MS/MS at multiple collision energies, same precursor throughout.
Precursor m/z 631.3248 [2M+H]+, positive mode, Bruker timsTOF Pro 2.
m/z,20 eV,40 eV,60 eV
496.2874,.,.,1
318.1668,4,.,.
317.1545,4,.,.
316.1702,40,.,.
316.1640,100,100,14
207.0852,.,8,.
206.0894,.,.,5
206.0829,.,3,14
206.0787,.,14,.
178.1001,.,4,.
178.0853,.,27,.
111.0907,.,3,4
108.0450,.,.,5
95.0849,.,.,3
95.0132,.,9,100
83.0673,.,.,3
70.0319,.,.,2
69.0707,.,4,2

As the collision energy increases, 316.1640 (C17H22N3O3+) gives way to 95.0132 (C5H3O2+) as the dominant ion.
{"fragments": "316.1640 C17H22N3O3+; 178.0853 C10H12NO2+; 95.0132 C5H3O2+", "formula": "C17H21N3O3", "smiles": "C1CN(C(=O)c2ccoc2)CCC1c1nc(C(C)C2CC2)no1"}
